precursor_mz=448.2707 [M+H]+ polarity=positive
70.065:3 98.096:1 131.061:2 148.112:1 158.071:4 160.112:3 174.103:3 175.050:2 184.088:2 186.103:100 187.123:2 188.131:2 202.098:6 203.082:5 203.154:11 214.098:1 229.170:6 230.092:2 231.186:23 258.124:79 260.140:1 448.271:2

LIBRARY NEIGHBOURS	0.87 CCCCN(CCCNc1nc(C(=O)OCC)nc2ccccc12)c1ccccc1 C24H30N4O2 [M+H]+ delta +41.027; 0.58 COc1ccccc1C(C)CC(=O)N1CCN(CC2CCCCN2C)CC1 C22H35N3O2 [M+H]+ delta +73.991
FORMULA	C26H33N5O2
SMILES	c12ccccc1nc(C(=O)OCC)nc2NCCCN1CCN(c2cc(C)ccc2C)CC1
NAME	ethyl 4-({3-[4-(2,5-dimethylphenyl)piperazin-1-yl]propyl}amino)quinazoline-2-carboxylate
INSTRUMENT	Orbitrap ID-X
COLLISION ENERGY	NCE 45%
